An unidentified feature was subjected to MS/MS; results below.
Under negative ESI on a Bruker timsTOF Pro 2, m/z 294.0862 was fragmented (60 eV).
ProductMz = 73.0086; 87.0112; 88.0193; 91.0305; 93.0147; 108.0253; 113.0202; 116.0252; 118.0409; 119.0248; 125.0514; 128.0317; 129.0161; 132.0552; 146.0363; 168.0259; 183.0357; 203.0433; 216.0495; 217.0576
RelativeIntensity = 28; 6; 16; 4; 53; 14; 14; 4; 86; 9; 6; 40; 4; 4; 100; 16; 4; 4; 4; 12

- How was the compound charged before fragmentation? [M-H]-
- What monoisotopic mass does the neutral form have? 295.0932
- Precursor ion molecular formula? C14H11F3N3O-
- Which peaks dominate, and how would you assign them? 146.0363 C7H4N3O-, 128.0317 C6H4F2N-, 93.0147 C6H2F-
- Peak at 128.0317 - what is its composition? C6H4F2N-
- What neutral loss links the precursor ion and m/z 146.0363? C7H7F3
- So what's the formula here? C14H12F3N3O
- How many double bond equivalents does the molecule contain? 9
- Substructure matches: amide; aniline nitrogen; benzene ring; pyridine; aryl fluoride
- Deduced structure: CN(CC(=O)Nc1cc(F)cc(F)c1)c1ncccc1F
